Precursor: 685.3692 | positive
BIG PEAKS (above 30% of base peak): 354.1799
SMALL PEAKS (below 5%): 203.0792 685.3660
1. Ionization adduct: [2M+Na]+
2. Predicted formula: C18H25N3O3
3. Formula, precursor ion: C36H50N6NaO6+
4. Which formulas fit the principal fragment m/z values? 354.1799 C18H25N3NaO3+
5. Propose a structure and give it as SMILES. O=C(O)C1CC2CCCCC2N1C(=O)c1ccn(C2CCCC2)n1
6. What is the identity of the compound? 1-(1-cyclopentyl-1H-pyrazole-3-carbonyl)-octahydro-1H-indole-2-carboxylic acid
7. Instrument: Bruker timsTOF Pro 2
8. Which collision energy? 20/40/60 eV combined
9. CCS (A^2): 264.6
